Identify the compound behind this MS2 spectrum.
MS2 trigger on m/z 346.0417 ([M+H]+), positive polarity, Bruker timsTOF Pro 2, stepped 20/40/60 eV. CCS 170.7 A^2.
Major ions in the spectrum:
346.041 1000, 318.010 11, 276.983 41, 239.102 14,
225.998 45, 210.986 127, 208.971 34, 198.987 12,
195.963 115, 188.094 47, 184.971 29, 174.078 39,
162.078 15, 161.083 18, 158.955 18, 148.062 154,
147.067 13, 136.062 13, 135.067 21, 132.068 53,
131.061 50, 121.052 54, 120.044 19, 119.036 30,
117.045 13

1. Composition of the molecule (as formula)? C13H12BrN7
2. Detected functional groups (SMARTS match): aniline nitrogen; pyrrolidine; pyrazole; pyrimidine; aryl bromide
3. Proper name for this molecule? 5-bromo-2-(1-{1H-pyrazolo[3,4-d]pyrimidin-4-yl}pyrrolidin-2-yl)pyrimidine
4. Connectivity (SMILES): Brc1cnc(C2CCCN2c2ncnc3[nH]ncc23)nc1
